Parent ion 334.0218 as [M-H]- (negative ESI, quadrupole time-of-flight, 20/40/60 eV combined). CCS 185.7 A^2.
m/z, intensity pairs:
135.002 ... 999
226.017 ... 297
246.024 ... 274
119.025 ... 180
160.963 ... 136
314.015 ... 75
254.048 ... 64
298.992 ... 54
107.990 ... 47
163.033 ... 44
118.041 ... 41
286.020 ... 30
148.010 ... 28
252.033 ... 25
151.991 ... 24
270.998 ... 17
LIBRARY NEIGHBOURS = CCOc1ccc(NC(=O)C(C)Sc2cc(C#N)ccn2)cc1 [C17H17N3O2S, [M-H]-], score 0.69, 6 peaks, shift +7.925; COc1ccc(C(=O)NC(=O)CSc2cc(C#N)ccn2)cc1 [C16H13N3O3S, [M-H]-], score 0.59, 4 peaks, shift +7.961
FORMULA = C15H11ClFN3OS
FRAGMENTS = 314.015 C15H9ClN3OS-, 298.992 C14H6ClN3OS-, 135.002 C6H3N2S-, 107.990 C5H2NS-
NEUTRAL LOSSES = FH (hydrogen fluoride) to 314.015
SMILES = CC(Sc1cc(C#N)ccn1)C(=O)Nc1cc(Cl)ccc1F
